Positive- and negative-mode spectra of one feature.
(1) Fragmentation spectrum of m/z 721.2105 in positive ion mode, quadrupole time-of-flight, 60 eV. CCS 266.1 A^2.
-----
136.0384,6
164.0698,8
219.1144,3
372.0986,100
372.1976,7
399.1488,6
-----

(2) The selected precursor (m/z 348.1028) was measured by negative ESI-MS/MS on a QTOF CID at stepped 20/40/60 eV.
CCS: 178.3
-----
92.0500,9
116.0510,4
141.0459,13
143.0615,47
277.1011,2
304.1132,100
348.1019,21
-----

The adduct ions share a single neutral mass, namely 349.1106 from 721.2105 as [2M+Na]+; 349.1101 from 348.1028 as [M-H]-.
Formula	C16H19N3O4S
Fragments	from the [2M+Na]+ precursor, 372.0986 C16H19N3NaO4S+
Smiles	O=C(O)CC1CCCCN1S(=O)(=O)c1cnn(-c2ccccc2)c1
